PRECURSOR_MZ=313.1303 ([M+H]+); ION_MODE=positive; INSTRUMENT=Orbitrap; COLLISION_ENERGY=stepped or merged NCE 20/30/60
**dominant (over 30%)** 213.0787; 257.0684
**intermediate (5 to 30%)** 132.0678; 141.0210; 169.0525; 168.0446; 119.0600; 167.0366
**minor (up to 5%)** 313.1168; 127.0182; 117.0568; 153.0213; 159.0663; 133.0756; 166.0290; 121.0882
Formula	C15H21ClN2O3
Smiles	CC(C)(C)OC(=O)Nc1ccc(Cl)cc1N1CCOCC1
